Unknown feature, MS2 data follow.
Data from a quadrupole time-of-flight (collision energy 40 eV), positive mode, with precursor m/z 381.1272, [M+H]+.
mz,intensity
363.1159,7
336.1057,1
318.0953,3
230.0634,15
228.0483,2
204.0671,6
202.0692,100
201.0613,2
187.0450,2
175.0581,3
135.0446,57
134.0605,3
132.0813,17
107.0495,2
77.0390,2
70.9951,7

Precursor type [M+H]+; M(neutral) = 381.1272 - 1.0073 = 380.1199 Da.
Mass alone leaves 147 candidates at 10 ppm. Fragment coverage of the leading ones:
C15H19F3N2O6 +1.1 ppm, 100%
C21H20N2O3S +1.2 ppm, 100%
C16H15F3N6O2 -2.5 ppm, 100%
Fragments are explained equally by C21H20N2O3S and C15H19F3N2O6; identified formula C21H20N2O3S (+1.2 ppm, RDBE 13).
Formulas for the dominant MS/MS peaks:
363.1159 C21H19N2O2S+, loss of water (H2O)
230.0634 C13H12NOS+, loss of C8H9NO2
202.0692 C12H12NS+, loss of C9H9NO3
135.0446 C8H7O2+, loss of C13H14N2OS
134.0605 C8H8NO+, loss of C13H13NO2S
132.0813 C9H10N+, loss of C12H11NO3S
Output: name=3-({2-[2-(2,4-dimethylphenyl)-1,3-thiazol-4-yl]acetamido}methyl)benzoic acid; formula=C21H20N2O3S; smiles=Cc1ccc(-c2nc(CC(=O)NCc3cccc(C(=O)O)c3)cs2)c(C)c1
